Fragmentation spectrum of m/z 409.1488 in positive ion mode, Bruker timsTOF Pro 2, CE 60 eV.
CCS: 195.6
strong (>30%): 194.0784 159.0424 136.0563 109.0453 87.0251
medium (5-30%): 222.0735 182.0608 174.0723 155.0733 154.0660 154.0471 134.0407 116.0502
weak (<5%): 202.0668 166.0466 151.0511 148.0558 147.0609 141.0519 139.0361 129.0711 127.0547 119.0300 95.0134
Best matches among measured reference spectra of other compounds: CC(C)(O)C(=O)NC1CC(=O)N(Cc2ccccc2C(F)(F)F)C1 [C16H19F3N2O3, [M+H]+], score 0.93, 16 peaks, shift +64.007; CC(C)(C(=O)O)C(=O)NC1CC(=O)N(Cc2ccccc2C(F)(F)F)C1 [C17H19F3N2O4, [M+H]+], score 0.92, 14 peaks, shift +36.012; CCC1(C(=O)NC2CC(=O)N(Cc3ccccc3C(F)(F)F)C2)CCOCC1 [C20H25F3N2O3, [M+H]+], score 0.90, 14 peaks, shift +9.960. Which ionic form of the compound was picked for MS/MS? [M+H]+. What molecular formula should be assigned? C19H19F3N4O3. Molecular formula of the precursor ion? C19H20F3N4O3+. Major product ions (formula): 202.0668 C12H9FNO+, 159.0424 C8H6F3+, 109.0453 C7H6F+. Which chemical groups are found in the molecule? amide, lactam, benzene ring, trifluoromethyl. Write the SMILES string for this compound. c1(CN2CC(NC(=O)c3ccc(=O)n(CC)n3)CC2=O)ccccc1C(F)(F)F.
